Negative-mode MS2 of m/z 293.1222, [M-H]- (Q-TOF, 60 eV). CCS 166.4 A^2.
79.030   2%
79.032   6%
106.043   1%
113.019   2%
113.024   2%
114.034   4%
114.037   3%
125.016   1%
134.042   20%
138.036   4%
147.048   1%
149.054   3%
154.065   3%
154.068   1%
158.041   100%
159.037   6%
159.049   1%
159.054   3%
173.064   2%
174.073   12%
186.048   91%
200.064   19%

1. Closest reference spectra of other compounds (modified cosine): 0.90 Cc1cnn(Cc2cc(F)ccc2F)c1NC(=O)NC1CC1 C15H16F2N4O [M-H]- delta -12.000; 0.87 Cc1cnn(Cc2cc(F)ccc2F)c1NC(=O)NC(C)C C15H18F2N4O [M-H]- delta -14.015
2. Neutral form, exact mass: 294.1292
3. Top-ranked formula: C14H16F2N4O
4. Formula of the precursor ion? C14H15F2N4O-
5. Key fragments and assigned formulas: 186.048 C10H5FN3-, 174.073 C11H9FN-
6. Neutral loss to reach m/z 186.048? C4H10FNO
7. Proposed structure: CCNC(=O)Nc1c(C)cnn1Cc1cc(F)ccc1F
